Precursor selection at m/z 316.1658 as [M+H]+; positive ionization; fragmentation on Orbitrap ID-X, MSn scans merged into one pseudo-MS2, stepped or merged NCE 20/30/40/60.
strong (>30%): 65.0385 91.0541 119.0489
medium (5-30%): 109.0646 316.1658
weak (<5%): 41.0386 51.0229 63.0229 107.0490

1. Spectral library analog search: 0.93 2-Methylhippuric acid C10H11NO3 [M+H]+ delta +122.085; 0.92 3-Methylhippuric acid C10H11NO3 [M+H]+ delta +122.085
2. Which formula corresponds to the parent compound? C17H21N3O3
3. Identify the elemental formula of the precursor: C17H22N3O3+
4. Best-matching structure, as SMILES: Cc1ccccc1C(=O)N1CCC2(CC1)C(=O)N(C)C(=O)N2C
